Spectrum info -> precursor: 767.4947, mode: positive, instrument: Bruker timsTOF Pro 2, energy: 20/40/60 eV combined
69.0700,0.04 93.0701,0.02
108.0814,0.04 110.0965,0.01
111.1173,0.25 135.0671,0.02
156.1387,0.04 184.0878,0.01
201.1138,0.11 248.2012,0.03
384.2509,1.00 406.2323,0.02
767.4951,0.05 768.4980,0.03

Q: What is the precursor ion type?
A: [2M+H]+
Q: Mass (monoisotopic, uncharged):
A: 383.2434
Q: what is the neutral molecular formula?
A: C20H29N7O
Q: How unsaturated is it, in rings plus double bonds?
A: 10
Q: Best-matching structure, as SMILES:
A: CC1(C(=O)NC2CC3(C2)CC(Nc2ccc4nnnn4n2)C3)CCCCCC1
